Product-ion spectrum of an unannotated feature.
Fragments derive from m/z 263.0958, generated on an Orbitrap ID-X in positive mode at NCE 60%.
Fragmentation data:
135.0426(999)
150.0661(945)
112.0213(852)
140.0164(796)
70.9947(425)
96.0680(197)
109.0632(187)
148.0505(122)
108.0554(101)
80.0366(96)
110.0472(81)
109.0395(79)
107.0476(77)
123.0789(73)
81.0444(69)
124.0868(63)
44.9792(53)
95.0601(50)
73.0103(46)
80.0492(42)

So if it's [M+H]+, the molecule itself is 263.0958 - 1.0073 = 262.0885 Da.
Even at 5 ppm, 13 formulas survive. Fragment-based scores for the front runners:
C12H14N4OS -1.2 ppm, 100%
C9H12F2N4O3 +3.0 ppm, 57%
C6H17Cl2FN6 +3.6 ppm, 26%
C7H14F4N4S +3.8 ppm, 13%
For C12H14N4OS, m/z 140.0164 corresponds to C6H6NOS+; C9H12F2N4O3 offers no such fragment.
Formula C12H14N4OS matches the most product ion signal (-1.2 ppm, 8 rings plus double bonds).
Given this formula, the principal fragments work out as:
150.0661 C7H8N3O+, loss of C5H7NS
148.0505 C7H6N3O+, loss of C5H9NS
140.0164 C6H6NOS+, loss of C6H9N3
135.0426 C6H5N3O+, loss of C6H10NS
112.0213 C5H6NS+, loss of C7H9N3O
109.0632 C5H7N3+, loss of C7H8NOS
108.0554 C5H6N3+, loss of C7H9NOS
Result: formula C12H14N4OS, SMILES CNc1ccc(NC(=O)c2sc(C)nc2C)cn1
